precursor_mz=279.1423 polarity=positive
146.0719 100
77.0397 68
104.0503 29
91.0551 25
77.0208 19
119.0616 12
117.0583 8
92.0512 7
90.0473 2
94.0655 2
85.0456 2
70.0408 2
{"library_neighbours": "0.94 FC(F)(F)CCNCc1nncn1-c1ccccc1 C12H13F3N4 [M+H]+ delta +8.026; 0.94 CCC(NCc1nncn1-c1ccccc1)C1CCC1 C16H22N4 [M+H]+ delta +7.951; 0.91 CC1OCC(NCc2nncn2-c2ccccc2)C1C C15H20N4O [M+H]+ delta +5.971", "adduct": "[M+H]+", "neutral_mass": "278.1343", "candidate_formulas": "C11H17F3N4O (-1.5 ppm), C14H16F2N4 (+2.6 ppm), C16H22O2S (+3.5 ppm); 16 CHNOPSFCl formulas within 10 ppm", "formula": "C14H16F2N4", "diagnostic_ions": "77.0397 = phenyl", "smiles": "CC(NCc1nncn1-c1ccccc1)C1CC1(F)F", "instrument": "Bruker timsTOF Pro 2", "collision_energy": "60 eV", "ccs": "159.6"}
